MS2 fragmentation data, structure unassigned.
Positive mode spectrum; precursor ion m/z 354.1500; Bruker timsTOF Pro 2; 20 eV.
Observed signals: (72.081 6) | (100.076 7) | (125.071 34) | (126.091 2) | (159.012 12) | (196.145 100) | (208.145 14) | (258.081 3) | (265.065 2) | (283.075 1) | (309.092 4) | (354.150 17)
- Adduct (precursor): [M+H]+
- Neutral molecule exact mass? 353.1419
- Formula, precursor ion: C16H22ClFN5O+
- Which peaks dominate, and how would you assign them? 208.145 C11H18N3O+; 196.145 C10H18N3O+; 159.012 C6H5ClFN2+; 125.071 C6H9N2O+; 100.076 C5H10NO+
- Can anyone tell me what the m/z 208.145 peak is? C11H18N3O+
- For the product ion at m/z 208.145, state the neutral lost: C5H4ClFN2
- Any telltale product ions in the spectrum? 100.076 = methylene-morpholinium
- What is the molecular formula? C16H21ClFN5O
- What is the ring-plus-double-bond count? 8
- Substructures: tertiary amine; aniline nitrogen; pyridine; morpholine; pyrazole; aryl fluoride; aryl chloride
- Predicted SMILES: Clc1cnc(NCC2OCCN(CC)C2c2ccnn2C)c(F)c1
